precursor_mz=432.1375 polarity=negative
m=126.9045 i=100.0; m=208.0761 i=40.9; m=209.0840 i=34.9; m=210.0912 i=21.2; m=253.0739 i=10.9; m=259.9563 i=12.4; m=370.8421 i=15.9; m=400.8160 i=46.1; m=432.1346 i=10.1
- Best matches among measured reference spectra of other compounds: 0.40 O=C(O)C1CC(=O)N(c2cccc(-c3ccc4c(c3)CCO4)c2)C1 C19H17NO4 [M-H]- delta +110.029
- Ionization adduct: [M-H]-
- Identify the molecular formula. C26H24ClNO3
- MS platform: Orbitrap ID-X
- Energy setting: NCE 30%
